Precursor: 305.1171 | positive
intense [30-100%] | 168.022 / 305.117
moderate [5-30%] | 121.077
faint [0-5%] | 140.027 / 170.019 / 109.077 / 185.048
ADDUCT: [M+H]+
CANDIDATE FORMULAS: C20H16O3 (-0.4 ppm), C15H17ClN4O (+2.4 ppm), C11H22ClFO6 (+3.1 ppm), C14H18F2O5 (-7.9 ppm), C8H13F5N6O (+9.0 ppm); 52 CHNOPSFCl formulas within 10 ppm
FORMULA: C15H17ClN4O
GROUPS: amide, aniline nitrogen, benzene ring, pyrrolidine, pyrazole, aryl chloride
SMILES: CNc1ccc(Cl)c(C(=O)N2CCCC2c2ccn[nH]2)c1
INSTRUMENT: Bruker timsTOF Pro 2
COLLISION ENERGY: 20 eV
CCS: 167.3
